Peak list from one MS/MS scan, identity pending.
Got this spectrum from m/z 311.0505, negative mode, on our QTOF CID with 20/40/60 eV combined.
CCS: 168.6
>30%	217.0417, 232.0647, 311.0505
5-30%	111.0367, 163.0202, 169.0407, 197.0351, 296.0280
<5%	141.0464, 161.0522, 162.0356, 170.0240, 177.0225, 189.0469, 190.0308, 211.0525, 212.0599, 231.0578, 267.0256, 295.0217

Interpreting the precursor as [M-H]- gives M = 311.0505 + 1.0073, i.e. 312.0578 Da.
76 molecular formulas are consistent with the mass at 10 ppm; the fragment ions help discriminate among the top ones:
C13H13FN2O4S -0.7 ppm, 100%
C8H14ClFN6O2S +2.0 ppm, 100%
C16H12N2O3S +2.9 ppm, 100%
C12H11F2N4O2P -3.2 ppm, 100%
Fragment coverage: C13H13FN2O4S equals C16H12N2O3S. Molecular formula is C13H13FN2O4S (-0.7 ppm, RDBE 8).
Annotated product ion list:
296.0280 C12H9FN2O4S-, loss of a methyl radical (CH3)
111.0367 C5H4FN2-, loss of C8H8O4S
Cleaved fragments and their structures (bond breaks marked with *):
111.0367 *Nc1ccc(F)cn1
All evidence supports C13H13FN2O4S with the connectivity COc1ccc(S(=O)(=O)Nc2ccc(F)cn2)cc1OC.
